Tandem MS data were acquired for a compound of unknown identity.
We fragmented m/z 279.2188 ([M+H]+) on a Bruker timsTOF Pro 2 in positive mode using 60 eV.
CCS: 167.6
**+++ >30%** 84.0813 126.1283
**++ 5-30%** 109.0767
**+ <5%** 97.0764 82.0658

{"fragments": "126.1283 C8H16N+; 109.0767 C6H9N2+; 84.0813 C5H10N+", "diagnostic_ions": "84.0813 = tetrahydropyridinium (piperidine type)", "formula": "C15H26N4O", "rdbe": "5", "groups": "amide, tertiary amine, piperidine, imidazole", "smiles": "CC(C)N1CCCCC1C(=O)NCCc1nccn1C", "name": "N-[2-(1-methyl-1H-imidazol-2-yl)ethyl]-1-(propan-2-yl)piperidine-2-carboxamide"}
